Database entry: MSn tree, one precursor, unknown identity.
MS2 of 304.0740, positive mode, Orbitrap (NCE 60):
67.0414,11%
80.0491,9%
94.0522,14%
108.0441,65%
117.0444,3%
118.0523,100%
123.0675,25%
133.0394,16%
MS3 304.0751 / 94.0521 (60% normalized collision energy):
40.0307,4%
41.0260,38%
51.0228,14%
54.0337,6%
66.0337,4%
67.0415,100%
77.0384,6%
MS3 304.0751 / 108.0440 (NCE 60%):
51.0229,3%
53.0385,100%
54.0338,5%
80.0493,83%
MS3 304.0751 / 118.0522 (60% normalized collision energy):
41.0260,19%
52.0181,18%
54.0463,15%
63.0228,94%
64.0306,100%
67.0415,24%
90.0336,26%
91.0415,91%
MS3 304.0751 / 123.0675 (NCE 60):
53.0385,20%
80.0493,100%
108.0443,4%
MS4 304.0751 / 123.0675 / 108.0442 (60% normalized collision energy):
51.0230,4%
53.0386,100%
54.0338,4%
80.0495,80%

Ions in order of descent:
C14H14N3O3S+, minus C8H8N2O2S gives C6H6NO+
C14H14N3O3S+, minus C7H8NO3S gives C7H6N2+
C14H14N3O3S+, minus C7H5N2O2S gives C7H9NO+, minus CH3 gives C6H6NO+
Question: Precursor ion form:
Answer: [M+H]+
Question: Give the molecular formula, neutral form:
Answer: C14H13N3O3S
Question: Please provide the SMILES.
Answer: COc1ccccc1NS(=O)(=O)c1c[nH]c2ncccc12
